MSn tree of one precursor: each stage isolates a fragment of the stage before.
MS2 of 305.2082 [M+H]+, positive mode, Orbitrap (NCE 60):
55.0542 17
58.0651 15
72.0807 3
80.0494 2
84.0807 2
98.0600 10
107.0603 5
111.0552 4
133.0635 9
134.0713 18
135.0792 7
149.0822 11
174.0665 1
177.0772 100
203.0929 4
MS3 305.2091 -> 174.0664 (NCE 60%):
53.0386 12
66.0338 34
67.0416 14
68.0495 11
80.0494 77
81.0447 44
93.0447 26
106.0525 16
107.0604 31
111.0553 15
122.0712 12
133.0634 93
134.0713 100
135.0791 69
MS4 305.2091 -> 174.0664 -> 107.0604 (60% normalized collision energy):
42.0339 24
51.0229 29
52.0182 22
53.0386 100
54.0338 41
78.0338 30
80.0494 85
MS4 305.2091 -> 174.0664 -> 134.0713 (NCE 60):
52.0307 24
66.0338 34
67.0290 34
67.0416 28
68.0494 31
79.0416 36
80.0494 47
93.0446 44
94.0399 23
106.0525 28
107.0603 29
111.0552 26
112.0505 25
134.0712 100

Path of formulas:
C15H25N6O+ -(C6H17N3)-> C9H8N3O+ -(C3HNO)-> C6H7N2+
C15H25N6O+ -(C6H17N3)-> C9H8N3O+ -(C2O)-> C7H8N3+
Q: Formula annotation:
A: C15H24N6O
Q: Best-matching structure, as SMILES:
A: CN1CCN(c2nccc(CNC(=O)N3CCCC3)n2)CC1
